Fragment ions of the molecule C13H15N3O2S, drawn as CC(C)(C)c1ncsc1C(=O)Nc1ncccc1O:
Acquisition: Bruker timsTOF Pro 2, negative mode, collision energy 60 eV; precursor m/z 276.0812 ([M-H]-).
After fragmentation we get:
113.043 100
98.019 55
135.020 25 C6H3N2O2-
97.011 17
Collision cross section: 163.2
